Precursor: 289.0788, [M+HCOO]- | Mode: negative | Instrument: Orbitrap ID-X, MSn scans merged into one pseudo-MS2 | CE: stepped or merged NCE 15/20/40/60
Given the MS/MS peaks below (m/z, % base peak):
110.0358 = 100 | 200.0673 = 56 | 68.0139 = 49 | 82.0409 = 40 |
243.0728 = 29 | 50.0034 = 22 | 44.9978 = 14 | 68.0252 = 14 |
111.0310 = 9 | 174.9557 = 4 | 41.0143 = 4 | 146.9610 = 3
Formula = C8H12N4O5
Groups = alcohol
Smiles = Nc1ncn(C2OC(CO)C(O)C2O)c(=O)n1
Name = 5-azacytidine
